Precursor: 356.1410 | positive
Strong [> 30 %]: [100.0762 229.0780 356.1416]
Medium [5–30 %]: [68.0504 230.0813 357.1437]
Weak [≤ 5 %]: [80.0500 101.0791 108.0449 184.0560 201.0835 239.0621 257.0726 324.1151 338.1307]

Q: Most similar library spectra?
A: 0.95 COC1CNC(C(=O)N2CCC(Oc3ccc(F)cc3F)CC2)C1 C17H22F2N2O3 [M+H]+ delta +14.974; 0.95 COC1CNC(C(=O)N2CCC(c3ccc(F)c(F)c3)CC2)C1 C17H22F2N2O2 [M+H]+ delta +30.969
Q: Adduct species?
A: [M+H]+
Q: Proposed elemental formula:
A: C19H18FN3O3
Q: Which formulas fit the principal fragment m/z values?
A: 229.0780 C13H10FN2O+; 100.0762 C5H10NO+; 68.0504 C4H6N+
Q: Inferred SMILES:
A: c1(-c2nc3ccc(NC(=O)C4CC(OC)CN4)cc3o2)ccc(F)cc1
Q: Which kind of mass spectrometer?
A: Bruker timsTOF Pro 2
Q: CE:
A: 20/40/60 eV combined
Q: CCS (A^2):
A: 188.1
